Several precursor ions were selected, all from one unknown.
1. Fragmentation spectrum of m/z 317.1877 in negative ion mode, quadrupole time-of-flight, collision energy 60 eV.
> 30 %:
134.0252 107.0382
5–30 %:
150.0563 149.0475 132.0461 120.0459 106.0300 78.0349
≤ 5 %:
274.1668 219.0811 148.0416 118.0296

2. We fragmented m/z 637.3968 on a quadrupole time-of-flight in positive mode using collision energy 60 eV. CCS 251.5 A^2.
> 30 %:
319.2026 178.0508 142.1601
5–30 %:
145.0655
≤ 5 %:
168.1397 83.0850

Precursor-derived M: 318.1950 from 317.1877 as [M-H]-; 318.1948 from 637.3968 as [2M+H]+.
1. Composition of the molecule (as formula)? C18H26N2O3
2. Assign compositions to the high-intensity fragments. from the [M-H]- precursor, 150.0563 C8H8NO2-, 149.0475 C8H7NO2-, 134.0252 C7H4NO2-, 107.0382 C6H5NO-, 106.0300 C6H4NO-
3. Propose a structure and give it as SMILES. CC(=O)Nc1ccc(O)c(C(=O)N2CCCC2CCC(C)C)c1
